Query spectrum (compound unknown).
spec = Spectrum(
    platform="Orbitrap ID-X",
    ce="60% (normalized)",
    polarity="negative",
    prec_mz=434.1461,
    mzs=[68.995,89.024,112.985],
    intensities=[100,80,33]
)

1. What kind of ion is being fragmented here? [M+Cl]-
2. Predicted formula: C19H24F3N3O3
3. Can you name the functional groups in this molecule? amide, benzene ring, piperidine, trifluoromethyl
4. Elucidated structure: CC(C)N(CC(N)=O)C(=O)C1CCN(C(=O)c2ccc(C(F)(F)F)cc2)CC1
